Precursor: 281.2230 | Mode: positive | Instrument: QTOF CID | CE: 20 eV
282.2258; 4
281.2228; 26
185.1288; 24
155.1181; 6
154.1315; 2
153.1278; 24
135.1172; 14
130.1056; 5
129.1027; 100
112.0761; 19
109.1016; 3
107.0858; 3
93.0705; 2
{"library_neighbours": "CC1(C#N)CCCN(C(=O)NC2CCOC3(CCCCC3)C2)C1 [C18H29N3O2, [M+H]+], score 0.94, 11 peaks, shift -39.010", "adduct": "[M+H]+", "formula": "C16H28N2O2", "precursor_ion": "C16H29N2O2+", "fragments": "185.1288 C9H17N2O2+; 155.1181 C8H15N2O+; 153.1278 C10H17O+; 135.1172 C10H15+; 129.1027 C6H13N2O+; 112.0761 C6H10NO+; 109.1016 C8H13+; 107.0858 C8H11+", "smiles": "CN(C(=O)NC1CCOC2(CCCCC2)C1)C1CCC1"}
